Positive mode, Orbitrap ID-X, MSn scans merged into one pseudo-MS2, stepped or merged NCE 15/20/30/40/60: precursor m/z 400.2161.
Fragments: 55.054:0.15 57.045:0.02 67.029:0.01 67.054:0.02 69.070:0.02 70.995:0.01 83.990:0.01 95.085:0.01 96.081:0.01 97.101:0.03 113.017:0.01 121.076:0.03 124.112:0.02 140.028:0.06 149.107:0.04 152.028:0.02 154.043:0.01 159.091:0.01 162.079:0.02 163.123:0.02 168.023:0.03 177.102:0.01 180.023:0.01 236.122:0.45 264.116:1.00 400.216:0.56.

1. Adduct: [M+H]+
2. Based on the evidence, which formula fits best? C21H29N5OS
3. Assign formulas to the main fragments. 264.116 C13H18N3OS+, 236.122 C12H18N3S+, 55.054 C4H7+
4. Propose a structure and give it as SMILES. CCC1CCCCN1c1cc(SCC(=O)Nc2ccc(N(C)C)cc2)ncn1
5. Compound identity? N-[4-(DIMETHYLAMINO)PHENYL]-2-{[6-(2-ETHYLPIPERIDIN-1-YL)PYRIMIDIN-4-YL]SULFANYL}ACETAMIDE
